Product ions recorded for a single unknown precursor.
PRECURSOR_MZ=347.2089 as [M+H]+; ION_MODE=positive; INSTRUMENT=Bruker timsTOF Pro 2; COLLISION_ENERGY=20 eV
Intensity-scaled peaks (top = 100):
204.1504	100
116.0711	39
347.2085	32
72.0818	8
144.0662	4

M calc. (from [M+H]+): 347.2089 - 1.0073 = 346.2016 Da
Within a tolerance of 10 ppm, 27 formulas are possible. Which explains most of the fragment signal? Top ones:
C15H27FN4O4 0.0 ppm, 100%
C16H31N2O4P -1.5 ppm, 100%
C17H31ClN2O3 -2.0 ppm, 100%
C18H26N4O3 +3.3 ppm, 100%
C12H27N8O2P +6.3 ppm, 100%
Tied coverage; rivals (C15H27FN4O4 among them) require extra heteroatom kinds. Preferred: C18H26N4O3, +3.3 ppm, RDBE 8.
Interpretation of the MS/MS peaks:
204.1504 C12H18N3+, loss of C6H9NO3
144.0662 C6H10NO3+, loss of C12H17N3
116.0711 C5H10NO2+, loss of C13H17N3O
72.0818 C4H10N+, loss of C14H17N3O3
Substructures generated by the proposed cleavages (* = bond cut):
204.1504 *Nc1ccc2c(ccn2CCN(C)C)c1
144.0662 *C(=O)C(C)(C)NC(=O)OC
116.0711 *C(C)(C)NC(=O)OC
72.0818 *CCN(C)C
Verdict: methyl N-[1-({1-[2-(dimethylamino)ethyl]-1H-indol-5-yl}carbamoyl)-1-methylethyl]carbamate, formula C18H26N4O3, SMILES COC(=O)NC(C)(C)C(=O)Nc1ccc2c(ccn2CCN(C)C)c1.
